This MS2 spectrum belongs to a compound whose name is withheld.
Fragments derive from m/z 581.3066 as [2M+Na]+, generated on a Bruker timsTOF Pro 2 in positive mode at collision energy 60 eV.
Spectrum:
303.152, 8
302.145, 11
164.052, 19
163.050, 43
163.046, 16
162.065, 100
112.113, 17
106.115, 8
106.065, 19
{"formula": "C14H21N3O3", "groups": "carboxylic acid, amide, pyrazole", "smiles": "Cc1c(C(=O)NC2(C(=O)O)CCCCCC2)cnn1C"}
